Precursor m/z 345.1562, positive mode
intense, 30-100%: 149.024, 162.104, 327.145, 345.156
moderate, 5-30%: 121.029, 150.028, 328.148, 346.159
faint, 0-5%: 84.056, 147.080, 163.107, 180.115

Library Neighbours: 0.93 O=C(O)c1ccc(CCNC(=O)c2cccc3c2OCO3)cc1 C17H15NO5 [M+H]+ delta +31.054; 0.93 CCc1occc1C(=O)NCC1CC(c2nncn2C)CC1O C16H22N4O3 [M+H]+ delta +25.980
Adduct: [M+H]+
Formula: C17H20N4O4
Fragments: 327.145 C17H19N4O3+; 162.104 C9H12N3+; 149.024 C8H5O3+
Neutral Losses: H2O (water) to 327.145
Rdbe: 10
Smiles: Cn1cnnc1C1CC(O)C(CNC(=O)c2cccc3c2OCO3)C1
Instrument: Bruker timsTOF Pro 2
Collision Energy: stepped 20/40/60 eV
Ccs: 182.0
